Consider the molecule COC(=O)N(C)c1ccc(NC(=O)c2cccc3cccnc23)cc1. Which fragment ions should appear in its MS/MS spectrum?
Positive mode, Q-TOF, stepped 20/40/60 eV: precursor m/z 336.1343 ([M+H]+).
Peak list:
| m/z | rel. int. | ion |
|---|---|---|
| 156.0455 | 100 | C10H6NO+ |
| 128.0500 | 40 | C9H6N+ |
| 318.1249 | 15 | C19H16N3O2+ |
| 336.1351 | 11 | C19H18N3O3+ |
| 101.0394 | 5 |  |
